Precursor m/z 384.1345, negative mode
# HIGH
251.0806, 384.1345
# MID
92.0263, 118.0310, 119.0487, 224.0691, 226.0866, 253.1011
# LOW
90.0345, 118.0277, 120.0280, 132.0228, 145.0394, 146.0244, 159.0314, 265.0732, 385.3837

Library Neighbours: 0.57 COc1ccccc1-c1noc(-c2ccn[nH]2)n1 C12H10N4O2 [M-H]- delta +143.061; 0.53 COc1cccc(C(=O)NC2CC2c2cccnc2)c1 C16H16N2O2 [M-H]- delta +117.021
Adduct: [M-H]-
Candidate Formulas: C23H19N3O3 (-2.2 ppm), C21H24NO4P (-6.5 ppm), C14H25ClF5NO3 (-6.6 ppm), C15H30Cl2N3O2P (-9.1 ppm); 108 CHNOPSFCl formulas within 10 ppm
Formula: C23H19N3O3
Fragments: 251.0806 C15H11N2O2-, 226.0866 C14H12NO2-, 118.0310 C7H4NO-
Smiles: O=C(NCc1ccccc1)c1cccc(OCc2nnc(-c3ccccc3)o2)c1
Instrument: Bruker timsTOF Pro 2
Collision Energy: 20/40/60 eV combined
Ccs: 194.5
